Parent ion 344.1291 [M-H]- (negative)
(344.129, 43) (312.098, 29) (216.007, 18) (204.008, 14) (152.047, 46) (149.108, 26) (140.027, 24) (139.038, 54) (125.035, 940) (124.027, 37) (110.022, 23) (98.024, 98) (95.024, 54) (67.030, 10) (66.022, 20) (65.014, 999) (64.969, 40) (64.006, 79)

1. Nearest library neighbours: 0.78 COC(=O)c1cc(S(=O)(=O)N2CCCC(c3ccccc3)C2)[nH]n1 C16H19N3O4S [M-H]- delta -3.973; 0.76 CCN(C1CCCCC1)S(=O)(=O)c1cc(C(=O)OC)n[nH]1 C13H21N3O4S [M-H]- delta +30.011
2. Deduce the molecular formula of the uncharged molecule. C14H23N3O5S
3. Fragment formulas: 125.035 C5H5N2O2-, 95.024 C4H3N2O-, 65.014 C3HN2-
4. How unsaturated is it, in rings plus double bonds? 5
5. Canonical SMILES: COCCC1(CNS(=O)(=O)c2cc(C(=O)OC)n[nH]2)CCCC1
6. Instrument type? Bruker timsTOF Pro 2
7. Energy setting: 60 eV
8. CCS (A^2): 194.4
